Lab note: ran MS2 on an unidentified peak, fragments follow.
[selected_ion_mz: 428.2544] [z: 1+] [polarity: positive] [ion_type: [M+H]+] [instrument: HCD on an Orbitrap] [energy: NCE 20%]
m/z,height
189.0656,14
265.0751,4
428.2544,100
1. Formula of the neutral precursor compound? C24H33N3O4
2. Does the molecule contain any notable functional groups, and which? amide, tertiary amine, benzene ring, piperidine, piperazine, alkyne
3. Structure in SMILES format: CC1Oc2ccccc2OC1C(=O)N1CCC(OCC#CCN2CCN(C)CC2)CC1
